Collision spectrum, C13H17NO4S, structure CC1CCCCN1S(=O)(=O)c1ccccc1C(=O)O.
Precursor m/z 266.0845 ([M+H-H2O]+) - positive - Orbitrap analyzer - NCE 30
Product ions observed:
55.054	100
79.021	6
83.085	65
168.995	5
184.006	62
196.006	55
